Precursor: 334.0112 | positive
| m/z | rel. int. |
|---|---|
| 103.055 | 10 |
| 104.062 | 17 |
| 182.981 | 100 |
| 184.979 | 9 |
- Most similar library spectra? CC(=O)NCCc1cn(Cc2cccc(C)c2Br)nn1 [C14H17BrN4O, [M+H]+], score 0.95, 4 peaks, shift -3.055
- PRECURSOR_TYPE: [M+H]+
- Assigned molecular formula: C12H16BrNO3S
- Main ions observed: 182.981 C8H8Br+; 104.062 C8H8+; 103.055 C8H7+
- Proposed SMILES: Cc1cccc(CNC(=O)C(C)S(C)(=O)=O)c1Br
- Known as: N-[(2-bromo-3-methylphenyl)methyl]-2-methanesulfonylpropanamide
- MS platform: Bruker timsTOF Pro 2
- Which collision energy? 40 eV
- Collision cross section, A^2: 162.9
